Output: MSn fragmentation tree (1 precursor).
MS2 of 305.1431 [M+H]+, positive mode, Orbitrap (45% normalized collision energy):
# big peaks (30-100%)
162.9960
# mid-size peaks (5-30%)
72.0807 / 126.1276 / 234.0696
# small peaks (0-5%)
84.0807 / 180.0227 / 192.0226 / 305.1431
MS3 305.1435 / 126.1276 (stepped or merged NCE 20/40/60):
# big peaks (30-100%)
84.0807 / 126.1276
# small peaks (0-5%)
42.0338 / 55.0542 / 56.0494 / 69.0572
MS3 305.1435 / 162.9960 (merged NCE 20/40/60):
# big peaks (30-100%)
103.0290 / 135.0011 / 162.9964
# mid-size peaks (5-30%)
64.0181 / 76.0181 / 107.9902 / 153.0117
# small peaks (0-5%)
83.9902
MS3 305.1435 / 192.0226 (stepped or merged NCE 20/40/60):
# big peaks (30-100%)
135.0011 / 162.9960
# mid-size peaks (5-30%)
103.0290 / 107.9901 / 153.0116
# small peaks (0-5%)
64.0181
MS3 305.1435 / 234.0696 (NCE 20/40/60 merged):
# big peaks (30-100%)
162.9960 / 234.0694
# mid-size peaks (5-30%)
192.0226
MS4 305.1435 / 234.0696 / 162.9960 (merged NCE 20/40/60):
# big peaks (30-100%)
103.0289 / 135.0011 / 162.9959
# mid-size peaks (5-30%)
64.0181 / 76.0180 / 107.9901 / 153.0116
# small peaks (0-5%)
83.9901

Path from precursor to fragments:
C15H21N4OS+, minus C7H5N3OS gives C8H16N+
C15H21N4OS+, minus C8H18N2 gives C7H3N2OS+
C15H21N4OS+, minus C7H15N gives C8H6N3OS+
C15H21N4OS+, minus C4H9N gives C11H12N3OS+, minus C4H9N gives C7H3N2OS+
Formula	C15H20N4OS
Smiles	O=C(NCCCCN1CCCC1)c1ccc2nsnc2c1
